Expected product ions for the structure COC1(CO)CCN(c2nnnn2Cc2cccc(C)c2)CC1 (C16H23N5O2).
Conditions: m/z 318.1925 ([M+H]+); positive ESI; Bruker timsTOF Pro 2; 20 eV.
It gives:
105.070 <100> C8H9+
139.087 <3>
145.076 <8>
202.109 <3> C10H12N5+
268.156 <36> C15H18N5+
286.167 <59> C15H20N5O+
318.193 <4> C16H24N5O2+
